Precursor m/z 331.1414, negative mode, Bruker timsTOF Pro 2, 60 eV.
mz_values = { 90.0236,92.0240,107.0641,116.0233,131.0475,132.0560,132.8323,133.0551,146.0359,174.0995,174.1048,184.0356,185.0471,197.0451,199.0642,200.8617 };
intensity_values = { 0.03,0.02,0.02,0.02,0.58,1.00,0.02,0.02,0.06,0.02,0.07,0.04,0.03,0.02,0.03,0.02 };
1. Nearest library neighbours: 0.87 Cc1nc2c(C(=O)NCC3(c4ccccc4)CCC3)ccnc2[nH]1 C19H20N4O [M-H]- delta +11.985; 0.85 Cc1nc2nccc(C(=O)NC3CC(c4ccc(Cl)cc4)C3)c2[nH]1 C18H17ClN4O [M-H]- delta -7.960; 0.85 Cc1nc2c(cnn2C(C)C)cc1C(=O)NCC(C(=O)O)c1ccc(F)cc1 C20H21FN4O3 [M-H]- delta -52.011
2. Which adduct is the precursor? [M-H]-
3. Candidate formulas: C16H20N4O4 (+0.7 ppm), C10H22F2N4O6 (-6.2 ppm), C16H20F4N2O (-7.5 ppm); 49 CHNOPSFCl formulas within 10 ppm
4. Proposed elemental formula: C16H20N4O4
5. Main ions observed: 199.0642 C10H7N4O-; 185.0471 C9H5N4O-; 174.1048 C10H12N3-; 132.0560 C7H6N3-
6. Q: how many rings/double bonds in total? 9
7. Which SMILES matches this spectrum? Cc1nc2c(cnn2C(C)C)cc1C(=O)N1CCOC(C(=O)O)C1
